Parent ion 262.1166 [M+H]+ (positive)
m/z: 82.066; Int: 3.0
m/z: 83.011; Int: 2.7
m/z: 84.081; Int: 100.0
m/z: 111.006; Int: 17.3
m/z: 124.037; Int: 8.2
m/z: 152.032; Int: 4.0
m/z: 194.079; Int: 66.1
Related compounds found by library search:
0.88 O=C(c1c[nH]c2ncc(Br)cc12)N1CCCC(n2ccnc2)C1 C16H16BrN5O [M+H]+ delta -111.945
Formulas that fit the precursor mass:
C11H14F3N3O (+1.6 ppm), C9H19N5S2 (+4.4 ppm), C13H15N3O3 (-7.7 ppm); 14 CHNOPSFCl formulas within 10 ppm
Composition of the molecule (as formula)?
C11H14F3N3O
In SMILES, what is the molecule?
O=C(CC(F)(F)F)N1CCCC1Cn1cccn1
Compound:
3,3,3-trifluoro-1-{2-[(1H-pyrazol-1-yl)methyl]pyrrolidin-1-yl}propan-1-one
Instrument:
Bruker timsTOF Pro 2
Which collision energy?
40 eV
CCS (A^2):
149.3
